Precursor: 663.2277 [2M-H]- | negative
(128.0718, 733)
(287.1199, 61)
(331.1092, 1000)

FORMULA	C17H17FN2O4
PRECURSOR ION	C34H33F2N4O8-
SMILES	N1(C(=O)Cc2coc(-c3ccc(F)cc3)n2)CCCC(C(=O)O)C1
INSTRUMENT	Bruker timsTOF Pro 2
COLLISION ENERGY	40 eV
CCS	243.3
